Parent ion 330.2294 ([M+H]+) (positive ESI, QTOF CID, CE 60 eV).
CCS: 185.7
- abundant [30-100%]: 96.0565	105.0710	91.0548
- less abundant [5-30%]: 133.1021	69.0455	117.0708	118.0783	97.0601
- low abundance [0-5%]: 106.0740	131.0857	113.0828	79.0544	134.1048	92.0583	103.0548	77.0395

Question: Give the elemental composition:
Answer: C18H27N5O
Question: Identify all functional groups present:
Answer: urea; benzene ring
Question: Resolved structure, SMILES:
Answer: CC(C)c1ccc(C(NC(=O)NCc2ncn(C)n2)C(C)C)cc1
